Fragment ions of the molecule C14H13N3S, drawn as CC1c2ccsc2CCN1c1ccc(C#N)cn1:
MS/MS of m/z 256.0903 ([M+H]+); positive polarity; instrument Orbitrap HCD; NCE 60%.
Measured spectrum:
mz,intensity
44.9792,4
58.9947,6
67.0539,7
91.0539,3
95.0488,6
97.0103,20
103.0287,4
103.0538,7
104.0617,2
105.0443,21
111.0259,20
132.0553,100
135.0259,3
137.0416,10
